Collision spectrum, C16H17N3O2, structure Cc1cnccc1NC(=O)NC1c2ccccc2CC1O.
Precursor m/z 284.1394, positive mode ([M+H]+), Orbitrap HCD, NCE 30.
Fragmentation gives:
Peak m/z	Intensity [%]	label
109.076	100	C6H9N2+
133.064	13	C9H9O+
135.055	86	C7H7N2O+
150.091	2	C9H12NO+
